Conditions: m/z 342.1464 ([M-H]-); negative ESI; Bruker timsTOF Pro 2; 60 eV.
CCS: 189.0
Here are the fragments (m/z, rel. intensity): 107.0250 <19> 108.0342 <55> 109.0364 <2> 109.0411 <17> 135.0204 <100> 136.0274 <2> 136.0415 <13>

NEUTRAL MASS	343.1532
PRECURSOR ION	C18H20N3O4-
FORMULA	C18H21N3O4
RDBE	10
GROUPS	amide, benzene ring, pyridine
SMILES	CCOC(CC)C(=O)Nc1ccc(Oc2cccc(C(N)=O)c2)nc1
